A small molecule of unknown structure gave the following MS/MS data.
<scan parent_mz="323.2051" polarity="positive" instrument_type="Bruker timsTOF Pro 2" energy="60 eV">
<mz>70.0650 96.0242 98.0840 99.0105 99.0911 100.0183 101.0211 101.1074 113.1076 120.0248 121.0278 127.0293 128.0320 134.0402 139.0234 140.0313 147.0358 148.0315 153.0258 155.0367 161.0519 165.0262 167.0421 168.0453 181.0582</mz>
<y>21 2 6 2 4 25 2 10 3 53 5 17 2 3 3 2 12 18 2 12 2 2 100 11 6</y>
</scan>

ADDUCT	[M+H]+
NEUTRAL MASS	322.1969
FRAGMENTS	167.0421 C8H5F2N2+, 127.0293 C8H3N2+, 120.0248 C7H3FN+, 100.0183 C7H2N+, 70.0650 C4H8N+
FORMULA	C17H24F2N4
SMILES	CC(C)C(CNc1c(F)cc(C#N)cc1F)N1CCN(C)CC1
